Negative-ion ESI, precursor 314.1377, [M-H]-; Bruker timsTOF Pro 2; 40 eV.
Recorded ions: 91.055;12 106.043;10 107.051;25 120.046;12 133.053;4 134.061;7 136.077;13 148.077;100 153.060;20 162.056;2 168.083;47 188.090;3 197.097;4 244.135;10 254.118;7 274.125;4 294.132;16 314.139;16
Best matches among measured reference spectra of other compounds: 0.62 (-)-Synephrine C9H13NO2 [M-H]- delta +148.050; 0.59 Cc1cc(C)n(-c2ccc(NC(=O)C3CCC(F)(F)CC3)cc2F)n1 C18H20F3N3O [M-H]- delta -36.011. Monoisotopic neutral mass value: 315.1446. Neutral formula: C16H20F3NO2. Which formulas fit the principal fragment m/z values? 294.132 C16H18F2NO2-, 168.083 C9H11FNO-, 148.077 C9H10NO-, 136.077 C8H10NO-, 107.051 C7H7O-. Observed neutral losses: FH (hydrogen fluoride) to 294.132. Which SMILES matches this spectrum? CN(Cc1cccc(O)c1)C(=O)C1CCCCC1C(F)(F)F. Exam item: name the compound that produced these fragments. N-[(3-hydroxyphenyl)methyl]-N-methyl-2-(trifluoromethyl)cyclohexane-1-carboxamide.
